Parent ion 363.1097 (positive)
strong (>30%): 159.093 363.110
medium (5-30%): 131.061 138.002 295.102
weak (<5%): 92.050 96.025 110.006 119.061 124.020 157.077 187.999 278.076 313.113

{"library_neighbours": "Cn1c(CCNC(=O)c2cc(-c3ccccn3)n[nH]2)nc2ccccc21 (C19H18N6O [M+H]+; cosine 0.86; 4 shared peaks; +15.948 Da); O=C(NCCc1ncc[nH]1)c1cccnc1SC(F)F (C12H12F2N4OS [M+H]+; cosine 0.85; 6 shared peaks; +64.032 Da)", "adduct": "[M+H]+", "formula": "C17H16F2N4OS", "fragments": "313.113 C16H17N4OS+; 187.999 C7H4F2NOS+; 138.002 C6H4NOS+", "groups": "amide; thioether; benzene ring; pyridine; imidazole", "smiles": "O=C(NCCCc1nc2ccccc2[nH]1)c1cccnc1SC(F)F", "name": "N-[3-(1H-1,3-benzodiazol-2-yl)propyl]-2-[(difluoromethyl)sulfanyl]pyridine-3-carboxamide", "instrument": "Bruker timsTOF Pro 2", "collision_energy": "20/40/60 eV combined", "ccs": "183.8"}
